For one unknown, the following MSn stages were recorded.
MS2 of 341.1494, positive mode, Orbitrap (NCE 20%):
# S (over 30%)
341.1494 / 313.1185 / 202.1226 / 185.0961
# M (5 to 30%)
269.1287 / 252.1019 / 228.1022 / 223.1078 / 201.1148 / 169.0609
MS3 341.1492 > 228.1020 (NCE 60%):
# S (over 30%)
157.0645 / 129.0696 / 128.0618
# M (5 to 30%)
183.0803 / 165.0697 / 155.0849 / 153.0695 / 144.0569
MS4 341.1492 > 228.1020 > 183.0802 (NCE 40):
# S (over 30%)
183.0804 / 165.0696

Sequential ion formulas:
C19H21N2O4+ -(C5H7NO2)-> C14H14NO2+ -(CH3NO)-> C13H11O+
1. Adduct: [M+H]+
2. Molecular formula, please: C19H20N2O4
3. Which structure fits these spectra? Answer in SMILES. CCOc1nc(C(=O)N2CCCC3(C=Cc4ccccc4O3)C2)co1
